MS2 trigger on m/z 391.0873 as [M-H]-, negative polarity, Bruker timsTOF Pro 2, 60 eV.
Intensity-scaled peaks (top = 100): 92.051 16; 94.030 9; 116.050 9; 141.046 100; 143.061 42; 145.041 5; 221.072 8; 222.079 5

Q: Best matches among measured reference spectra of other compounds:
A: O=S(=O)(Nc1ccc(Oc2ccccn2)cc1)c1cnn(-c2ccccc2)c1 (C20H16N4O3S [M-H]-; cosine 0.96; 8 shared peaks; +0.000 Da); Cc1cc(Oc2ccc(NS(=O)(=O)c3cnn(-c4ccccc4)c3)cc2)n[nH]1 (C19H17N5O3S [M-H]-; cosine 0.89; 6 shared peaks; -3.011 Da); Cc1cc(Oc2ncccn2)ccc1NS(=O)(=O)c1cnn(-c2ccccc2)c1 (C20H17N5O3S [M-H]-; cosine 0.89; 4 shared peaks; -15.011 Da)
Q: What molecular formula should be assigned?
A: C20H16N4O3S
Q: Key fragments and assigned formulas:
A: 143.061 C9H7N2-, 141.046 C9H5N2-, 94.030 C5H4NO-, 92.051 C6H6N-
Q: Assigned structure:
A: O=S(=O)(Nc1ccc(Oc2ccncc2)cc1)c1cnn(-c2ccccc2)c1
